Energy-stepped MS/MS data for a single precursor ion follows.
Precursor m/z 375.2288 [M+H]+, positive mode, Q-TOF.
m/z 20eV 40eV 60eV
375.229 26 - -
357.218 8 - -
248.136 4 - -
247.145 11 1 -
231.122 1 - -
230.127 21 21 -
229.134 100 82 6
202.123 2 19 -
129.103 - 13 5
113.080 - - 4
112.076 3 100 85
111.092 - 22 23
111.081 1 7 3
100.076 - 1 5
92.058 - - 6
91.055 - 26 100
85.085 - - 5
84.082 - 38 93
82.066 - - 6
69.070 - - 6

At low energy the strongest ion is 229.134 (C14H17N2O+), but at high energy 91.055 (C7H7+) outgrows it.
1. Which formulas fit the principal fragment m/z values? 247.145 C14H19N2O2+; 229.134 C14H17N2O+; 202.123 C13H16NO+; 129.103 C6H13N2O+; 112.076 C6H10NO+; 111.092 C6H11N2+; 91.055 C7H7+; 84.082 C5H10N+
2. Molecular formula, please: C21H30N2O4
3. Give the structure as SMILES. CCC(CC)(CC(=O)O)NC(=O)C1CCCN(C(=O)Cc2ccccc2)C1
